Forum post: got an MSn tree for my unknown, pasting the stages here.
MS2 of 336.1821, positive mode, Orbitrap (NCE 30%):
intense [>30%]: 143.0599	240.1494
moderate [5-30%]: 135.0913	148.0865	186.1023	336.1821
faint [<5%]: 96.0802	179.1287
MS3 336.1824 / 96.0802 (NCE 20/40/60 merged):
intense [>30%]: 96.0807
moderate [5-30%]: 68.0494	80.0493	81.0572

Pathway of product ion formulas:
C19H22N5O+, minus C13H12N4O gives C6H10N+
adduct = [M+H]+
formula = C19H21N5O
smiles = c1cnc(OCC2CCCN(Cc3ccc4nccnc4c3)C2)cn1
